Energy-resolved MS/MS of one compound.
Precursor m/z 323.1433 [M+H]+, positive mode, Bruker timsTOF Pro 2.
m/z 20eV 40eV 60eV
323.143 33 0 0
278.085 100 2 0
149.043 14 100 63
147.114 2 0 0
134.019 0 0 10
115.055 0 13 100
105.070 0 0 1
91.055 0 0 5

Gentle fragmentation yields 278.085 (C14H16NO3S+) as the main ion, while stronger fragmentation makes 115.055 (C9H7+) the main ion.
Q: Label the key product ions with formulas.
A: 278.085 C14H16NO3S+; 149.043 C9H9S+; 115.055 C9H7+
Q: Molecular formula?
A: C16H22N2O3S
Q: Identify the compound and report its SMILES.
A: c1cccc2c1CCSC2C(=O)N(CCN(C)C)CC(=O)O
